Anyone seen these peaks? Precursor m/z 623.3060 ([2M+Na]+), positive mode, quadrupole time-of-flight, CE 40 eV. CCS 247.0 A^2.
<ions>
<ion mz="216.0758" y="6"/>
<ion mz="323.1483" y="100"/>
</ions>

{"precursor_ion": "C32H40N8NaO4+", "formula": "C16H20N4O2", "groups": "amide, alcohol, pyrazole", "smiles": "Cc1cnn(C2C(O)CC2NC(=O)c2[nH]ccc2C2CC2)c1"}
